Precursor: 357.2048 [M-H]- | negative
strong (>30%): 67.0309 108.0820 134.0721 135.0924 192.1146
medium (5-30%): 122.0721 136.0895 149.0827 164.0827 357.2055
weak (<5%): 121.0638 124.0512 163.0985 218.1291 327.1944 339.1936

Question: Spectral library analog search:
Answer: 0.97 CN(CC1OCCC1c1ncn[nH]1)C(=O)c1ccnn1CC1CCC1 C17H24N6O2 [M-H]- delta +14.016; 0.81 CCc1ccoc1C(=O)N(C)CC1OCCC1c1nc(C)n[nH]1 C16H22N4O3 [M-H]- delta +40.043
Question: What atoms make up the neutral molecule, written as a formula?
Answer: C18H26N6O2
Question: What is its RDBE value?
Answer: 9
Question: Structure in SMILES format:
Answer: C1CC(c2nc(C)n[nH]2)C(CN(C)C(=O)c2ccnn2CC2CCC2)O1
Question: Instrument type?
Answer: Bruker timsTOF Pro 2
Question: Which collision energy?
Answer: 40 eV
Question: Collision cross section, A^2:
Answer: 186.5
